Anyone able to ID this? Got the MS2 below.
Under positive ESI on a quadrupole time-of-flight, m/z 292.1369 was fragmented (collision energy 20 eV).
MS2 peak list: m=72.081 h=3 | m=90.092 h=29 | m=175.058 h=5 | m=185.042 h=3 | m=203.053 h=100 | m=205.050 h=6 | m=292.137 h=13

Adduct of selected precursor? [M+H]+
Suggest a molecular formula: C16H21NO2S
Structural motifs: amide, alcohol, benzene ring, thiophene
Best-matching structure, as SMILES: CC(C)(CO)NC(=O)CCCc1csc2ccccc12
